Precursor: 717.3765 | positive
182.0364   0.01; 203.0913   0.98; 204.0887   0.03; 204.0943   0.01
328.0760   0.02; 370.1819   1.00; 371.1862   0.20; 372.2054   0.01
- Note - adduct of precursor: [2M+Na]+
- What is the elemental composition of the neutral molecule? C15H24F3N5O
- Which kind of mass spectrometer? Bruker timsTOF Pro 2
- Which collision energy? 60 eV
- Collision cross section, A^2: 253.9
